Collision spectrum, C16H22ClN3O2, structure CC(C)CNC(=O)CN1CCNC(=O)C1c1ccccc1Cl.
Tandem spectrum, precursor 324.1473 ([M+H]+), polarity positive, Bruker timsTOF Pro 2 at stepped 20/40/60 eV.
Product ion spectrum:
abundant: m/z 195.0689, 296.1528
less abundant: m/z 125.0156, 157.1342, 223.0638, 324.1472
